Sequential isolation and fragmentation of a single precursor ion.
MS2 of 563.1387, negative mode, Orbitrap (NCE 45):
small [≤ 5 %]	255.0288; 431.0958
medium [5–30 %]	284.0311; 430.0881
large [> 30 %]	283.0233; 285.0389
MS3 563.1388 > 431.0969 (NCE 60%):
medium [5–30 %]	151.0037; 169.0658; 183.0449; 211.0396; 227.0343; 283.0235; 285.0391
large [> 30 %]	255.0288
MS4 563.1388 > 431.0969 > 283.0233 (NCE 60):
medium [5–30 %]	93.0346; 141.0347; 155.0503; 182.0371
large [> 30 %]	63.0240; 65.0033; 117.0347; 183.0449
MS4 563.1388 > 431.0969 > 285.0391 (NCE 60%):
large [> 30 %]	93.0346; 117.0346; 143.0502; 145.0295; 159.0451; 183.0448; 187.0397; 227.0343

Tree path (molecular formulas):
C26H27O14- -(C5H8O4)-> C21H19O10- -(C6H12O4)-> C15H7O6-
C26H27O14- -(C5H8O4)-> C21H19O10- -(C6H10O4)-> C15H9O6-
Name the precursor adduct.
[M-H]-
Suggest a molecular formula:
C26H28O14
Chemical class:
Flavonoids / Flavonoid glycosides
Q: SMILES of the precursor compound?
CC1OC(Oc2cc(O)c3c(=O)c(OC4OCC(O)C(O)C4O)c(-c4ccc(O)cc4)oc3c2)C(O)C(O)C1O
Name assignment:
Kaenpferol 3-xyloside 7-rhamnoside
